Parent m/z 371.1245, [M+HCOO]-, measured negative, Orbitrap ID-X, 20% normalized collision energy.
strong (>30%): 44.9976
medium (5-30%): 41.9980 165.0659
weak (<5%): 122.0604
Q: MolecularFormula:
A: C18H18N2O4
Q: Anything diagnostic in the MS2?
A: 41.9980 = cyanate
Q: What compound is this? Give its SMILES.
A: COc1cccc(NC(=O)NCC(c2ccco2)c2ccco2)c1
